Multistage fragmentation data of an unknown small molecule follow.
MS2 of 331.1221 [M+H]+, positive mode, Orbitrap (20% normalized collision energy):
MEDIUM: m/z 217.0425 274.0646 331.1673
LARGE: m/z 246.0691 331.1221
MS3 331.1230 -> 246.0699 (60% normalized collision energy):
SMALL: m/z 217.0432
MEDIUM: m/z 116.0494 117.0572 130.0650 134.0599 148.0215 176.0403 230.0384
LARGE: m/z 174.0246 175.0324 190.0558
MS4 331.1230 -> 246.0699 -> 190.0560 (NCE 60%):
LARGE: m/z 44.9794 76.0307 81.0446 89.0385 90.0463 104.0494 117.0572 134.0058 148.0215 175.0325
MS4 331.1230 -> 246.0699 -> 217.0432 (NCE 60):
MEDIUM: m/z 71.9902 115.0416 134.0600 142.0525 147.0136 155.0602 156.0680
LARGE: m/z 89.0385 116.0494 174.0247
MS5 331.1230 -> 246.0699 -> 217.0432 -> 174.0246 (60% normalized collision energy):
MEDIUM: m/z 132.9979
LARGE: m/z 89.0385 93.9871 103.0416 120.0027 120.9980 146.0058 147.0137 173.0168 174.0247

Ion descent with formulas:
C16H19N4O2S+ -(C4H7NO)-> C12H12N3OS+ -(C2H2NO)-> C10H10N2S+
C16H19N4O2S+ -(C4H7NO)-> C12H12N3OS+ -(CH3N)-> C11H9N2OS+ -(C2H3O)-> C9H6N2S+
1. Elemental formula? C16H18N4O2S
2. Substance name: 2-({3-[2-(methylsulfanyl)-1H-imidazol-1-yl]phenyl}formamido)-N-(prop-2-en-1-yl)acetamide
3. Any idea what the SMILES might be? C=CCNC(=O)CNC(=O)c1cccc(-n2ccnc2SC)c1
